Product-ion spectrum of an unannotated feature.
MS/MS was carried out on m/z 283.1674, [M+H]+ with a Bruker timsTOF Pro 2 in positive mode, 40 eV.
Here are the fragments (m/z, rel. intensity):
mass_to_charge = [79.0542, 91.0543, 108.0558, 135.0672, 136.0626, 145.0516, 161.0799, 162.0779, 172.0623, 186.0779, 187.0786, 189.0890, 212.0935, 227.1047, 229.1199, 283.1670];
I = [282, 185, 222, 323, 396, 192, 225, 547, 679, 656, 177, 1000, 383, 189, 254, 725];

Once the [M+H]+ adduct is accounted for, M = 283.1674 - 1.0073 = 282.1601 Da.
Candidates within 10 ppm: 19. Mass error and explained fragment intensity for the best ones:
C15H18N6 +2.9 ppm, 93%
C14H22N2O4 +7.7 ppm, 90%
C12H24F2N2OS +8.4 ppm, 59%
Fragment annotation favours C15H18N6, with a +2.9 ppm error and RDBE of 10.
Fragment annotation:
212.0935 C11H10N5+, loss of C4H9N
189.0890 C8H9N6+, loss of C7H10
186.0779 C9H8N5+, loss of C6H11N
172.0623 C8H6N5+, loss of C7H13N
162.0779 C7H8N5+, loss of C8H11N
135.0672 C6H7N4+, loss of C9H12N2
79.0542 C6H7+, loss of C9H12N6
For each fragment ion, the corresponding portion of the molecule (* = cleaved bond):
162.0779 *c1ncnc(-n2cccn2)c1N
79.0542 *C1CC=CCC1*
Final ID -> Nc1c(N2CC3CC=CCC3C2)ncnc1-n1cccn1 | C15H18N6
Stereo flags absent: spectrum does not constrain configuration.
